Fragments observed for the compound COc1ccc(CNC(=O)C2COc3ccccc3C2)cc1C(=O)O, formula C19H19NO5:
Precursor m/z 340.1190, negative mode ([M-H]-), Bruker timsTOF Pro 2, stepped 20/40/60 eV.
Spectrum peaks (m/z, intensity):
strong (>30%): 133.063 176.066 176.073 266.120
medium (5-30%): 106.065 117.035 144.045 146.061 176.086
